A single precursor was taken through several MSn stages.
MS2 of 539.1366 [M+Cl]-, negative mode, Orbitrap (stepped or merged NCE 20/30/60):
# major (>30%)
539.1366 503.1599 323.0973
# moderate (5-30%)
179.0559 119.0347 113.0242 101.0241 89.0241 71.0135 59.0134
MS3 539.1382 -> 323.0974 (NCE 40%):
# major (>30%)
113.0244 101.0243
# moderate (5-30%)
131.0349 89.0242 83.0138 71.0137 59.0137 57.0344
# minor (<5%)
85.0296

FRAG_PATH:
C18H32ClO16- -(C6H13ClO6)-> C12H19O10-
What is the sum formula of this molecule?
C18H32O16
Assigned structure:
OCC1OC(OC2C(O)C(CO)OC2(CO)OC2OC(CO)C(O)C(O)C2O)C(O)C(O)C1O
What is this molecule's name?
Melezitose
